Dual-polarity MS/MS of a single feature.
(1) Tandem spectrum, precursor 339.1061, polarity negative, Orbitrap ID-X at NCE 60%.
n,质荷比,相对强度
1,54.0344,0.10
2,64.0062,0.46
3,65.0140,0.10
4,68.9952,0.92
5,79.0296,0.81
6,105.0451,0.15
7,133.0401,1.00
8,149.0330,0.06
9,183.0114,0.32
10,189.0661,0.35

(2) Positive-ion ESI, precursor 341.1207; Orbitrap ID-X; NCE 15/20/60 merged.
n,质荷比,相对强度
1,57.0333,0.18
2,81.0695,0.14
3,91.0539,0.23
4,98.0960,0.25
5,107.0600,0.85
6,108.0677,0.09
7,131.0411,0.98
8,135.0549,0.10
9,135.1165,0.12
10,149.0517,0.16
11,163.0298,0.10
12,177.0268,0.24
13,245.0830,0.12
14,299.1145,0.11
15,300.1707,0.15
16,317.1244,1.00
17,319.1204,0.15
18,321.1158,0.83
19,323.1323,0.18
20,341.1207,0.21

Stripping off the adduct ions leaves 340.1134 from 339.1061 as [M-H]-, 340.1134 from 341.1207 as [M+H]+.
Formula: C15H15F3N4O2
Fragments: from the [M+H]+ precursor, 321.1158 C15H15F2N4O2+; 177.0268 C6H4F3N2O+; 131.0411 C5H5F2N2+; 107.0600 C6H7N2+; 57.0333 C3H5O+
Smiles: CCC(=O)Nc1ccc(NC(=O)c2cc(C(F)(F)F)nn2C)cc1
